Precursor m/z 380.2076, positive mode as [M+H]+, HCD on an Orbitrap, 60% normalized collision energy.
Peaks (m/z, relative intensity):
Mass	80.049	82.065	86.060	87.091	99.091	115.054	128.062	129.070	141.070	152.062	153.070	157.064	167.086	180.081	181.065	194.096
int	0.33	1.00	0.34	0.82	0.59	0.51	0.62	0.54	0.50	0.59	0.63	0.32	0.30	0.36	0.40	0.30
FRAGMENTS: 153.070 C12H9+, 128.062 C10H8+, 99.091 C5H11N2+, 87.091 C4H11N2+, 82.065 C5H8N+
FORMULA: C21H25N5O2
SMILES: CC(=O)N1CCN(Cc2cn(CCOc3cccc4ccccc34)nn2)CC1
